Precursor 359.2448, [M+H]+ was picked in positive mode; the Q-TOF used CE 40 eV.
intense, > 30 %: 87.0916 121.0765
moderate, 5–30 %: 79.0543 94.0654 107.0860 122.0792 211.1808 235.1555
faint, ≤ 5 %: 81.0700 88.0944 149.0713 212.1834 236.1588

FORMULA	C20H30N4O2
NAME	3-cyclopentyl-1-[4-(4,5,6,7-tetrahydro-1H-indazole-6-carbonyl)piperazin-1-yl]propan-1-one
SMILES	O=C(CCC1CCCC1)N1CCN(C(=O)C2CCc3cn[nH]c3C2)CC1
